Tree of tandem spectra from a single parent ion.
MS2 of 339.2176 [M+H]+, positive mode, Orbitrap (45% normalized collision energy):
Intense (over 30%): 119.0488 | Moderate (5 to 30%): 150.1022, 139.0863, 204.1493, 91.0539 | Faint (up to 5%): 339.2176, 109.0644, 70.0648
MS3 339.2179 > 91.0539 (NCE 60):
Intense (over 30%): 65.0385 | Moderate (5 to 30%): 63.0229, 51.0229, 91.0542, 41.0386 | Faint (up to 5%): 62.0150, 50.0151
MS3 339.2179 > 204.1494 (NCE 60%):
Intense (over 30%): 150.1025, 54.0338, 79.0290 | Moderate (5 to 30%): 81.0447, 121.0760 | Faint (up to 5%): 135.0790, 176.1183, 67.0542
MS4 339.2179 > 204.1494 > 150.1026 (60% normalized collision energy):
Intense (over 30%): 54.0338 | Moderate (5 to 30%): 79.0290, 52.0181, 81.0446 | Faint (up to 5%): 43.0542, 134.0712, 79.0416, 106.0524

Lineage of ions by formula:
C20H27N4O+ -(C13H20N4O)-> C7H7+
C20H27N4O+ -(C8H9NO)-> C12H18N3+ -(C4H6)-> C8H12N3+
Provide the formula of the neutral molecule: C20H26N4O. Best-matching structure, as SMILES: Cc1ccccc1C(=O)NC1CCN(c2ccnc(C(C)C)n2)CC1. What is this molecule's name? 2-methyl-N-{1-[2-(propan-2-yl)pyrimidin-4-yl]piperidin-4-yl}benzamide.
